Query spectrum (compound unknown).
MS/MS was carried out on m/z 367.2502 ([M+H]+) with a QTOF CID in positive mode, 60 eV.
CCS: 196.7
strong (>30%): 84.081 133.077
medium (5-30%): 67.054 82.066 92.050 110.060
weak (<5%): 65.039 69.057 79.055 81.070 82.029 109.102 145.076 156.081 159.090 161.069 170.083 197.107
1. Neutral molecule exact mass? 366.2420
2. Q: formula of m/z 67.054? C5H7+
3. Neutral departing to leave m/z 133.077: C14H22N2O
4. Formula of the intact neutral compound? C22H30N4O
5. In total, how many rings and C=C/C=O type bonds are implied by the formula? 10
6. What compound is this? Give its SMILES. Cc1nc2ccccc2n1C1CCN(C(=O)NC2CC23CCCCC3)CC1
7. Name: 4-(2-methyl-1H-1,3-benzodiazol-1-yl)-N-{spiro[2.5]octan-1-yl}piperidine-1-carboxamide
